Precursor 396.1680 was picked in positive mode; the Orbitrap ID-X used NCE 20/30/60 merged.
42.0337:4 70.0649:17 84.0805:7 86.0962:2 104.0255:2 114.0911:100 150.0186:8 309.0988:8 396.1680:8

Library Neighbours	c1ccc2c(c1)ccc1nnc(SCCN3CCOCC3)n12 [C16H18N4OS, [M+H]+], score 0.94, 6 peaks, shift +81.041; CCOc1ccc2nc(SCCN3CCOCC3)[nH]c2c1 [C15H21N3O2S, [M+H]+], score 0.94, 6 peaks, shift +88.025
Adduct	[M+H]+
Formula	C20H21N5O4
Fragments	309.0988 C16H13N4O3+; 150.0186 C7H4NO3+; 114.0911 C6H12NO+; 84.0805 C5H10N+; 70.0649 C4H8N+
Class	Benzimidazoles
Groups	amide; tertiary amine; nitro; benzene ring; morpholine; imidazole
Name	IRAK-1-4 Inhibitor I
Smiles	O=C(Nc1nc2ccccc2n1CCN1CCOCC1)c1cccc([N+](=O)[O-])c1
